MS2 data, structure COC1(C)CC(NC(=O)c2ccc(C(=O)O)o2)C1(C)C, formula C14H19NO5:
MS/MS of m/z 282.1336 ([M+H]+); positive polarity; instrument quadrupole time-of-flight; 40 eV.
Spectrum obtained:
strong (>30%): 95.086 [C7H11+] 139.003 [C6H3O4+]
medium (5-30%): 67.055 [C5H7+] 93.071 [C7H9+]
weak (<5%): 79.054 [C6H7+] 91.054 [C7H7+] 95.014 [C5H3O2+] 127.113 [C8H15O+] 156.029 [C6H6NO4+]
